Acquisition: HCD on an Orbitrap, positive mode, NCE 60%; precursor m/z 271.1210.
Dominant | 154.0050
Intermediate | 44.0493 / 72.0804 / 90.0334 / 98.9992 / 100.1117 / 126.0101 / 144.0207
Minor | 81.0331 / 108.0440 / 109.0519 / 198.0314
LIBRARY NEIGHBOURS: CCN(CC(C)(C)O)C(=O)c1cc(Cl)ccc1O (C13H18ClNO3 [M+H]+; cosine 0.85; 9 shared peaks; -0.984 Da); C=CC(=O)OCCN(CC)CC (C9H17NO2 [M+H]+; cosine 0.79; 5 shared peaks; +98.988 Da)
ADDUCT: [M+H]+
NEUTRAL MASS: 270.1135
CANDIDATE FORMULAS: C13H19ClN2O2 (+0.8 ppm), C12H19N2O3P (+1.5 ppm), C8H20Cl2N6 (+4.0 ppm), C11H18N4O2S (-4.9 ppm); 11 CHNOPSFCl formulas within 5 ppm
FORMULA: C13H19ClN2O2
CLASS: Benzenoids > Benzene and substituted derivatives > Benzoic acids and derivatives
SMILES: CCN(CC)CCOC(=O)c1ccc(N)cc1Cl
NAME: Chloroprocaine
